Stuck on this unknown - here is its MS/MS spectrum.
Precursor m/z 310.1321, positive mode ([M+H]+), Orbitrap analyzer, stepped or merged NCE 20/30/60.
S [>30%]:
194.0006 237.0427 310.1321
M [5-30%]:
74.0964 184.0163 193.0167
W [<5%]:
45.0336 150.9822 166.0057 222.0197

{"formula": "C15H20ClN3O2", "smiles": "CCN(CC)CCNC(=O)c1cc(C#N)c(Cl)cc1OC"}
